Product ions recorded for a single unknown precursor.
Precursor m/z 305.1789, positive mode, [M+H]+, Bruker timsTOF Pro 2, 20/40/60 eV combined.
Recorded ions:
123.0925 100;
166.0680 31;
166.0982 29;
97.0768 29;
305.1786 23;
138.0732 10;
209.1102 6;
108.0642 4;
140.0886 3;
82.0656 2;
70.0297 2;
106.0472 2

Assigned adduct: [M+H]+. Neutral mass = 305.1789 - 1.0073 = 304.1716 Da.
16 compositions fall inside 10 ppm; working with C13H22F2N4O2 (+1.8 ppm; RDBE 4).
Fragment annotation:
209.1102 C8H15F2N2O2+, loss of C5H8N2
166.0680 C6H10F2NO2+, loss of C7H13N3
138.0732 C5H10F2NO+, loss of C8H13N3O
97.0768 C5H9N2+, loss of C8H14F2N2O2
Fragment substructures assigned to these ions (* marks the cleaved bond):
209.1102 *C(C)NC(=O)N(CCOC)CC(F)F
166.0680 *C(=O)N(CCOC)CC(F)F
138.0732 *N(CCOC)CC(F)F
97.0768 *c1cn(C)nc1C
Structure: COCCN(CC(F)F)C(=O)NC(C)c1cn(C)nc1C (C13H22F2N4O2).
